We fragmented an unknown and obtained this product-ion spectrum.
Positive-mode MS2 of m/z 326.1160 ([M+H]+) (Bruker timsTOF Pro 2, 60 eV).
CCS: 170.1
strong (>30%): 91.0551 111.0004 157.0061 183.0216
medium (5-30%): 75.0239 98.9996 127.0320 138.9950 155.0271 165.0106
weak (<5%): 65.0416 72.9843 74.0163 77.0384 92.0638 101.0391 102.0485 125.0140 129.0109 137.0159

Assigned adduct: [M+H]+. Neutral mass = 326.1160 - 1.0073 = 325.1087 Da.
54 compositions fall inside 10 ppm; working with C16H20ClNO4 (+2.0 ppm; RDBE 7).
Working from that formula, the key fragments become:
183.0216 C9H8ClO2+, loss of C7H13NO2
157.0061 C7H6ClO2+, loss of C9H15NO2
111.0004 C6H4Cl+, loss of C10H17NO4
91.0551 C7H7+, loss of C9H14ClNO4; benzyl/tropylium
75.0239 C6H3+, loss of C10H18ClNO4
Record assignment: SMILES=CC(C(=O)O)N(Cc1cc2c(cc1Cl)OCCO2)C1CCC1; formula=C16H20ClNO4
